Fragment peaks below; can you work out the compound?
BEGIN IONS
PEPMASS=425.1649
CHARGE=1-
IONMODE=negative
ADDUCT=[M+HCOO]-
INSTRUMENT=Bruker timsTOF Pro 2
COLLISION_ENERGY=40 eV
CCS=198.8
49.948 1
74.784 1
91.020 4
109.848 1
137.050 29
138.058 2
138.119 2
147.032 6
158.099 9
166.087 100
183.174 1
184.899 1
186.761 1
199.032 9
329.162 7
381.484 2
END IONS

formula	C18H22F2N4O3
groups	urea; benzene ring; pyrazole
smiles	CCOc1cccc(CNC(=O)NC2CCc3[nH]ncc3C2)c1OC(F)F
